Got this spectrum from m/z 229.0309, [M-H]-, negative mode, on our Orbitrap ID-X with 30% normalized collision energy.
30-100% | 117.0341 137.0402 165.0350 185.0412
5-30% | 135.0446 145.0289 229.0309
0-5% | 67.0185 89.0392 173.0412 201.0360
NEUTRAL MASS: 230.0391
PRECURSOR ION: C10H7F2O4-
FRAGMENTS: 185.0412 C9H7F2O2-; 165.0350 C9H6FO2-; 117.0341 C8H5O-
NEUTRAL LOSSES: CO2 (carbon dioxide) to 185.0412
FORMULA: C10H8F2O4
RDBE: 6
GROUPS: carboxylic acid, benzene ring
SMILES: O=C(O)C1Cc2ccc(OC(F)F)cc2O1
NAME: 6-(difluoromethoxy)-2,3-dihydro-1-benzofuran-2-carboxylic acid
